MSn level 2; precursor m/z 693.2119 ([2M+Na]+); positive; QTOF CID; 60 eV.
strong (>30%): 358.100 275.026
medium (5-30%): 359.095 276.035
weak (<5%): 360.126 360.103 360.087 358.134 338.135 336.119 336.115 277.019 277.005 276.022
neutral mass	335.1104
formula	C16H18FN3O2S
